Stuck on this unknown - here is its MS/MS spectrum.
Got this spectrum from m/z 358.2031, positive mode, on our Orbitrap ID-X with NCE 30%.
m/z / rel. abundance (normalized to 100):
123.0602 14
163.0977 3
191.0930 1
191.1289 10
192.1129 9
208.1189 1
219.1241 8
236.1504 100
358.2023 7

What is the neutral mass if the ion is [M+H]+? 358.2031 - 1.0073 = 357.1958 Da.
Within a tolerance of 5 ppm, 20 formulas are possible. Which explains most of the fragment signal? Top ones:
C19H32FNS2 -0.6 ppm, 78%
C19H24FN5O -1.9 ppm, 100%
C14H27N7O2S +3.2 ppm, 90%
The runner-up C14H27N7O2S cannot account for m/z 123.0602, which C19H24FN5O explains as C8H8F+.
Preferred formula C19H24FN5O -- -1.9 ppm, RDBE 10, strongest fragment support.
Fragment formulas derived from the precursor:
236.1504 C11H18N5O+, loss of C8H7F
219.1241 C11H15N4O+, loss of C8H10FN
192.1129 C10H14N3O+, loss of C9H11FN2
191.1289 C10H15N4+, loss of C9H10FNO
163.0977 C8H11N4+, loss of C11H14FNO
123.0602 C8H8F+, loss of C11H17N5O
Each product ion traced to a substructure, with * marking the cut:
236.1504 *NC1CCN(c2nc(C(N)=O)nc(C)c2C)C1
219.1241 *C1CCN(c2nc(C(N)=O)nc(C)c2C)C1
191.1289 *NC1CCN(c2nc(*)nc(C)c2C)C1
123.0602 *C(C)c1ccccc1F
Everything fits Cc1nc(C(N)=O)nc(N2CCC(NC(C)c3ccccc3F)C2)c1C, a C19H24FN5O molecule.
